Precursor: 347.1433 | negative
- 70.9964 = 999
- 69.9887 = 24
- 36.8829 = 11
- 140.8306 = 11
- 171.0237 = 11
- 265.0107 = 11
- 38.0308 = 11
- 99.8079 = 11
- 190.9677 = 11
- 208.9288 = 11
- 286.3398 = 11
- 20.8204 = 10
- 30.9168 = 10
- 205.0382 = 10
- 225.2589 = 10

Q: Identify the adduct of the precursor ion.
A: [M-H]-
Q: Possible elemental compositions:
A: C18H24N2O3S (-0.5 ppm), C15H25FN2O4S (-3.8 ppm), C15H22F6O2 (-5.2 ppm), C10H21ClN10O2 (-9.1 ppm); 66 CHNOPSFCl formulas within 10 ppm
Q: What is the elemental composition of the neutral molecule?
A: C18H24N2O3S
Q: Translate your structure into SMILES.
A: n1c(C2CCN(C(=O)CC3=CCCCC3)CC2)sc(C(=O)O)c1C
Q: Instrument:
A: Bruker timsTOF Pro 2
Q: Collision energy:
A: 60 eV
Q: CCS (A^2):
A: 220.3
